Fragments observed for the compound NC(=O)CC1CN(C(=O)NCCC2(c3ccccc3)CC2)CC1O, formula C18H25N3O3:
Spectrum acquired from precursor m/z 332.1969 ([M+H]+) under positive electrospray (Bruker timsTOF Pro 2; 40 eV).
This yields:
peak      mass      Height    Ion
1         68.050    21.1      C4H6N+
2         80.050    2.7       C5H6N+
3         82.066    17.4      C5H8N+
4         84.045    8.2       C4H6NO+
5         86.061    3.8       C4H8NO+
6         91.055    4.5       C7H7+
7         92.050    5.0       C6H6N+
8         105.070   2.6       C8H9+
9         108.045   8.0       C6H6NO+
10        110.061   51.4      C6H8NO+
11        111.045   6.0       C6H7O2+
12        112.040   3.0       C5H6NO2+
13        117.070   9.3       C9H9+
14        127.087   4.8       C6H11N2O+
15        128.071   28.4      C6H10NO2+
16        130.078   2.7       C10H10+
17        136.040   2.7       C7H6NO2+
18        145.099   27.9
19        171.077   100.0     C7H11N2O3+
